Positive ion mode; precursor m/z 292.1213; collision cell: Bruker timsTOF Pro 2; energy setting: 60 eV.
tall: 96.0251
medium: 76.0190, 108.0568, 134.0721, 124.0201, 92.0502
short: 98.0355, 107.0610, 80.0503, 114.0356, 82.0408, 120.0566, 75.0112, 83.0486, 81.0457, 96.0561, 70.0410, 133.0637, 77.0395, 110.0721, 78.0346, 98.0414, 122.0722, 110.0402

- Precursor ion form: [M+H]+
- State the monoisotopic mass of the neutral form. 291.1132
- Which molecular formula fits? C13H14FN5O2
- The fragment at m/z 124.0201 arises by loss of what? C7H12N4O
- Compound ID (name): 3-fluoro-N-{[(2R,5S)-5-(1H-1,2,4-triazol-5-yl)oxolan-2-yl]methyl}pyridine-2-carboxamide
- Structure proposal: O=C(NCC1CCC(c2ncn[nH]2)O1)c1ncccc1F
